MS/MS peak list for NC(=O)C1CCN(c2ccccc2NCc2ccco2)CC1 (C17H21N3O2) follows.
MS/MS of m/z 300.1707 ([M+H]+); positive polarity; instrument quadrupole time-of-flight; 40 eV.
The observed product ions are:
mz,intensity
81.034,999
86.061,281
108.069,140
119.061,757
132.068,99
133.076,810
147.092,462
173.108,282
175.123,163
204.114,205
218.129,131
219.137,244
